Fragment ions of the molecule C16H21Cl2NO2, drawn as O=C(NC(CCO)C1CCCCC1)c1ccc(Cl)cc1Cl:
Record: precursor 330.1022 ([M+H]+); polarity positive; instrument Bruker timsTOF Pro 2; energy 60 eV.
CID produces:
**Small peaks, 0-5%** 74.015,111.000,65.039,93.070,189.983
**Mid-size peaks, 5-30%** 108.985,67.055,95.086,77.039
**Big peaks, 30-100%** 172.956,144.962,81.070,79.055
Ion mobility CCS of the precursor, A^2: 175.6
